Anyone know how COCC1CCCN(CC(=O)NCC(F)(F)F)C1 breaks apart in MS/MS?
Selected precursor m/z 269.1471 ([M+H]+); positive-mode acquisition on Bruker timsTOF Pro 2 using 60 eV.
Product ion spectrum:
strong (>30%): 82.065 [C5H8N+] 92.031 [C3H4F2N+] 94.066 [C6H8N+] 110.097 [C7H12N+] 112.037 [C3H5F3N+]
medium (5-30%): 80.050 95.074 [C6H9N+] 108.082
CCS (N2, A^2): 157.2
